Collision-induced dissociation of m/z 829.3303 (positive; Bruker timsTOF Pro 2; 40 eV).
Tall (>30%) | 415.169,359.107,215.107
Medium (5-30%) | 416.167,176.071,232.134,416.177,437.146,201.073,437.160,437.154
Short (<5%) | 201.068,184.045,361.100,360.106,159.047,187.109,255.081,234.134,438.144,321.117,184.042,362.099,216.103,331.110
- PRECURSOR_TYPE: [2M+H]+
- What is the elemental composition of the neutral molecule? C22H26N2O4S
- Resolved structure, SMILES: CC(NC(=O)C1CC12CC(C)(C)Oc1ccccc12)c1cccc(S(N)(=O)=O)c1
